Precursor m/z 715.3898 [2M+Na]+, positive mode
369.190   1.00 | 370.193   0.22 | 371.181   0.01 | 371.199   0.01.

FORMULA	C18H26N4O3
FRAGMENTS	369.190 C18H26N4NaO3+
INSTRUMENT	Bruker timsTOF Pro 2
COLLISION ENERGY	60 eV
CCS	260.6
